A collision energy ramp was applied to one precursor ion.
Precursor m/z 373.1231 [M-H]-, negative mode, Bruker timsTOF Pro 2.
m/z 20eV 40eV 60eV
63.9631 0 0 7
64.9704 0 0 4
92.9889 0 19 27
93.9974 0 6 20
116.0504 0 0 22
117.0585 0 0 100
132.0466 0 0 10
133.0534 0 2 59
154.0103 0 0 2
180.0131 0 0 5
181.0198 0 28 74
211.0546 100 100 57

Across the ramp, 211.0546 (C9H11N2O2S-) is the base peak at the low end and 117.0585 (C8H7N-) at the high end.
1. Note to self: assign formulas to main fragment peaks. 211.0546 C9H11N2O2S-; 181.0198 C8H7NO2S-; 117.0585 C8H7N-; 116.0504 C8H6N-; 93.9974 CH4NO2S-; 92.9889 CH3NO2S-
2. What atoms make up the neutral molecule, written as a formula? C19H22N2O4S
3. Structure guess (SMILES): CNS(=O)(=O)c1ccc2c(c1)CCN2C(=O)CC(O)Cc1ccccc1
